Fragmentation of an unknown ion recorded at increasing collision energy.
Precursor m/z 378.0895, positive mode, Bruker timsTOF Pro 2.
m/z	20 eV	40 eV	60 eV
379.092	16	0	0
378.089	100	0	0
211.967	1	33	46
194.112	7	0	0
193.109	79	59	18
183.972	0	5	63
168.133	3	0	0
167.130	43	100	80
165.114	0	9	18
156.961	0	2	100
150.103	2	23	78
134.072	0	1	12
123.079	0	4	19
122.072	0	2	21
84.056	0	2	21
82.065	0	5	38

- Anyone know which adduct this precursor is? [M+H]+
- Fragmentation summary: 211.967 C9H4Cl2NO+; 193.109 C9H13N4O+; 183.972 C8H4Cl2N+; 167.130 C8H15N4+; 165.114 C8H13N4+; 150.103 C8H12N3+; 134.072 C7H8N3+; 122.072 C6H8N3+
- Which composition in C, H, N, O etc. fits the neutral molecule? C17H17Cl2N5O
- Output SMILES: Cn1cnnc1C1CCN(C(=O)c2cc3c(Cl)c(Cl)ccc3[nH]2)CC1
